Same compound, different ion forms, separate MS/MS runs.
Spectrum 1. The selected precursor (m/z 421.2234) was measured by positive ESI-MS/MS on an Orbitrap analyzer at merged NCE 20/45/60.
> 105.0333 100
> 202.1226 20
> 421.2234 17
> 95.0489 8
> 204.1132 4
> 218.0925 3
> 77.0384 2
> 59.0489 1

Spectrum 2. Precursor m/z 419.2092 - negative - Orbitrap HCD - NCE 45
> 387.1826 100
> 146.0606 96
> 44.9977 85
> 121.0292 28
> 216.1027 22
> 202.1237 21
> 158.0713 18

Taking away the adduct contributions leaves 420.2161 from 421.2234 as [M+H]+, 420.2165 from 419.2092 as [M-H]-.
Formula: C24H28N4O3
Fragments: from the [M-H]- precursor, 387.1826 C23H23N4O2-; 216.1027 C13H14NO2-; 202.1237 C13H16NO-; 146.0606 C9H8NO-
Smiles: COCCn1c(NC(=O)C2(C)CCCN(C(=O)c3ccccc3)C2)nc2ccccc21
